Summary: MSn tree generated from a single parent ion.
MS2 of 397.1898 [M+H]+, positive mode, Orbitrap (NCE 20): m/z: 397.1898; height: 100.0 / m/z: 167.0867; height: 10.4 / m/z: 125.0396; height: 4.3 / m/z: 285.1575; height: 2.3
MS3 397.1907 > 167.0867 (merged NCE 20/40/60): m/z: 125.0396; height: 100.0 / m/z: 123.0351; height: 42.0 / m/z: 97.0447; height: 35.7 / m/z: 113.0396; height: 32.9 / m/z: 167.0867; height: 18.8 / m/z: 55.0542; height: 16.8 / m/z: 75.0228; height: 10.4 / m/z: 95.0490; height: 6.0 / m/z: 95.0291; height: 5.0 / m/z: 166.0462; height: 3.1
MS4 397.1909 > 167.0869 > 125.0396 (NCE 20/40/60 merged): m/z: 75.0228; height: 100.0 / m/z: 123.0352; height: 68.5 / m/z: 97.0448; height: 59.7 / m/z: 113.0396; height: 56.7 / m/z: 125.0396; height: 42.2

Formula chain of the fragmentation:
C21H25F4N2O+ -(C11H13F3N2)-> C10H12FO+ -(C3H6)-> C7H6FO+
Chemical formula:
C21H24F4N2O
Structural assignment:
Fc1ccc(OCCCCN2CCN(c3cccc(C(F)(F)F)c3)CC2)cc1
